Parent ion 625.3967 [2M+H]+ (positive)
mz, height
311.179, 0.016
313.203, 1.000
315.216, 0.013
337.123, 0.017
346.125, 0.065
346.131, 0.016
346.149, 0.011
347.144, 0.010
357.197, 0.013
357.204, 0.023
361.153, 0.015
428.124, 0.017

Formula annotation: C18H24N4O. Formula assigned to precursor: C36H49N8O2+. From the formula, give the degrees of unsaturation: 9. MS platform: Bruker timsTOF Pro 2. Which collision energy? 20 eV. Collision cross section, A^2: 263.3.
